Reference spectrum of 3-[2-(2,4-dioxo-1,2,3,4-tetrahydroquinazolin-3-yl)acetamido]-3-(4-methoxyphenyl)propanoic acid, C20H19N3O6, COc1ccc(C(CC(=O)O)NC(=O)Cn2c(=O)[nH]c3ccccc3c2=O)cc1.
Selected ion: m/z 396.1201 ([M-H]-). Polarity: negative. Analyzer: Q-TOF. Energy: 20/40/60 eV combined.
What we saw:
large [over 30%]: 396.1188 [C20H18N3O6-] / 200.0464 [C10H6N3O2-]. medium [5 to 30%]: 218.0566 [C10H8N3O3-] / 201.0310 [C10H5N2O3-] / 175.0510 [C9H7N2O2-] / 157.0404 [C9H5N2O-]. small [up to 5%]: 194.0823 [C10H12NO3-].
